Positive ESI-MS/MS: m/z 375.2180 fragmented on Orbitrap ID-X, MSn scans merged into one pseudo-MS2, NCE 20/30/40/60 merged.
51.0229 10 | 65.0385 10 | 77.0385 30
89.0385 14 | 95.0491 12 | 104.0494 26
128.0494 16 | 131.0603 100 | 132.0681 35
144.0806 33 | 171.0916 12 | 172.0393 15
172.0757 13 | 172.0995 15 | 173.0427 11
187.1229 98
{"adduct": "[M+H]+", "candidate_formulas": "C23H26N4O (+0.2 ppm), C16H32F2O7 (-2.4 ppm), C12H29ClF2N8O (-3.7 ppm); 29 CHNOPSFCl formulas within 5 ppm", "formula": "C23H26N4O", "fragments": "187.1229 C12H15N2+; 172.0995 C11H12N2+; 172.0757 C11H10NO+; 144.0806 C10H10N+; 132.0681 C8H8N2+; 131.0603 C8H7N2+; 128.0494 C9H6N+; 77.0385 C6H5+", "class": "Organoheterocyclic compounds / Indoles and derivatives", "smiles": "CC(C)CC(NC(=O)Cc1cn(C)c2ccccc12)c1nc2ccccc2[nH]1"}
